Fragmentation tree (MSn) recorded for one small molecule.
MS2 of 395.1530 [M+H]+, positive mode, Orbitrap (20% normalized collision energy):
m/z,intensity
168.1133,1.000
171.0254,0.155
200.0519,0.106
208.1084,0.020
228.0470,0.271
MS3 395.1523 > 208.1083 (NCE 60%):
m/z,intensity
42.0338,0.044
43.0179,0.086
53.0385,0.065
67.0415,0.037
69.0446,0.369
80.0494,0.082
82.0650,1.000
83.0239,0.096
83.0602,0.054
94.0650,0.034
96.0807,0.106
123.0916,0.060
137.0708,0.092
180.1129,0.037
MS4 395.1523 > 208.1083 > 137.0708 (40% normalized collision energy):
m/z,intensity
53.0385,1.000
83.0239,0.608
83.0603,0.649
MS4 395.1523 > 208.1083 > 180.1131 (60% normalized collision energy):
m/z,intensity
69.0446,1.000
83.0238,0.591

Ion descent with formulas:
C18H21F2N4O4+ -(C8H7F2NO2)-> C10H14N3O2+ -(C3H5NO)-> C7H9N2O+
C18H21F2N4O4+ -(C8H7F2NO2)-> C10H14N3O2+ -(CO)-> C9H14N3O+
1. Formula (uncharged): C18H20F2N4O4
2. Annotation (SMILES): n1c(C)noc1C1CCN(C(=O)CNC(=O)c2ccccc2OC(F)F)CC1
